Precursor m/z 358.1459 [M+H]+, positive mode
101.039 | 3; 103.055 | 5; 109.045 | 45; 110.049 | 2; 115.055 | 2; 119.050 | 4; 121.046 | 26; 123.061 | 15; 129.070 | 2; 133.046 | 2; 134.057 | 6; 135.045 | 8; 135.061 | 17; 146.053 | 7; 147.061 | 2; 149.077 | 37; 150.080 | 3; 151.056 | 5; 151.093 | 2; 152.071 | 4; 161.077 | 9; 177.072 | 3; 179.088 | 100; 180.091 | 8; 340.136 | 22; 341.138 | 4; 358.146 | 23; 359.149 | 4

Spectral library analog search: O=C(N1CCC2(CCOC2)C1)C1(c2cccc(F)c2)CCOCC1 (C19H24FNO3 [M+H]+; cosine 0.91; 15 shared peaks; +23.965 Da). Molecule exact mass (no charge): 357.1376. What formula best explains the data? C20H20FNO4. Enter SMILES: O=C(O)c1cccc(CNC(=O)C2(c3ccc(F)cc3)CCOCC2)c1. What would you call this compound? 3-({[4-(4-fluorophenyl)oxan-4-yl]formamido}methyl)benzoic acid. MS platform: Bruker timsTOF Pro 2. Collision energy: 20/40/60 eV combined. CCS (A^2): 178.9.
